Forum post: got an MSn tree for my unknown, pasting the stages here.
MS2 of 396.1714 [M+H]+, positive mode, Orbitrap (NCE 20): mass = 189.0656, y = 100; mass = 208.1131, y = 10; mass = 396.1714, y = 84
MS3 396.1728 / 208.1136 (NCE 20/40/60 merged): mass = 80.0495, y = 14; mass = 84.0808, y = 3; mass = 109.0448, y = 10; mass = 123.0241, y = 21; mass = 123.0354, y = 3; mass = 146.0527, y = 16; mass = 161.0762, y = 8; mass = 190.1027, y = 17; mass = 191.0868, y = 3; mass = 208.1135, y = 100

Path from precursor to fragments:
C22H23FN3O3+, minus C10H8N2O2 gives C12H15FNO+
FORMULA	C22H22FN3O3
NAME	Ketanserin
SMILES	O=C(c1ccc(F)cc1)C1CCN(CCn2c(=O)[nH]c3ccccc3c2=O)CC1
